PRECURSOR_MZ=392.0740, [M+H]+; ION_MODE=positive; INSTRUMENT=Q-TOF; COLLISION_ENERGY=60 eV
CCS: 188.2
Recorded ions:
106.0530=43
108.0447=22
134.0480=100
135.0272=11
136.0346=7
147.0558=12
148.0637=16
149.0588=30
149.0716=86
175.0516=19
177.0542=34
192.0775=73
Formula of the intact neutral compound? C17H17N3O4S2
Structure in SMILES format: COc1ccn2c(C(=O)NC3CC(C)S(=O)(=O)c4sccc43)cnc2c1
